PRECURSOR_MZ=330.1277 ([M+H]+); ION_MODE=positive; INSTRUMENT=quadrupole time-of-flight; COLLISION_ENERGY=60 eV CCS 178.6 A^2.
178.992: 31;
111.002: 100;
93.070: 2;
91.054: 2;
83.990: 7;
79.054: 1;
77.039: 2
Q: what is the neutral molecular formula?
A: C17H19N3O2S
Q: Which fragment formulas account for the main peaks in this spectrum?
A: 178.992 C7H3N2O2S+
Q: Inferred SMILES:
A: O=C(NC1CC2CC1C1CCCC21)c1cnc2sccn2c1=O
